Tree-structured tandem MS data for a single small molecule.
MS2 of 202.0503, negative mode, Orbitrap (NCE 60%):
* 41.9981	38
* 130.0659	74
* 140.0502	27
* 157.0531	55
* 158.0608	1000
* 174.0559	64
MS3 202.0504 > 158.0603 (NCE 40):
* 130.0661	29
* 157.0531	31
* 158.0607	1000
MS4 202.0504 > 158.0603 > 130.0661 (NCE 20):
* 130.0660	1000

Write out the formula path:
C11H8NO3- -(CO2)-> C10H8NO- -(CO)-> C9H8N-
ADDUCT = [M-H]-
FORMULA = C11H9NO3
SMILES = c1(=O)[nH]c(C(=O)O)c(C)c2ccccc12
